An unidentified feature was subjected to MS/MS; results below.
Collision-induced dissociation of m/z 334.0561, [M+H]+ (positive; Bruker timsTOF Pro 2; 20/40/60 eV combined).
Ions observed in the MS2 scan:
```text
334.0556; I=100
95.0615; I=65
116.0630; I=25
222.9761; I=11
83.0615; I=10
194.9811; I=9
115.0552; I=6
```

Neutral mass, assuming [M+H]+: 334.0561 - 1.0073 = 333.0488 Da.
Allowing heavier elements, C15H16BrN3O fits at +3.5 ppm (RDBE 9).
Product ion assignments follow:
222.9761 C10H8BrO+, loss of C5H9N3
194.9811 C9H8Br+, loss of C6H9N3O
116.0630 C9H8+, loss of C6H9BrN3O
95.0615 C5H7N2+, loss of C10H10BrNO
83.0615 C4H7N2+, loss of C11H10BrNO
Record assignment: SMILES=Cn1nccc1CNC(=O)C1(c2ccc(Br)cc2)CC1; formula=C15H16BrN3O
